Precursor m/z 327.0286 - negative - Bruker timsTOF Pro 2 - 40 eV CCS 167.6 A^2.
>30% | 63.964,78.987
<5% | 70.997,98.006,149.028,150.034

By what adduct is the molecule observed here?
[M-H]-
exact_mass_neutral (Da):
328.0352
Write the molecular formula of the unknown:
C13H13FN2O3S2
MS2 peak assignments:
78.987 CH3O2S-, 63.964 O2S-
Substructures:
amide; sulfone; benzene ring; thiazole; aryl fluoride
Putative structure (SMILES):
Cc1ncsc1C(=O)Nc1ccc(F)cc1CS(C)(=O)=O
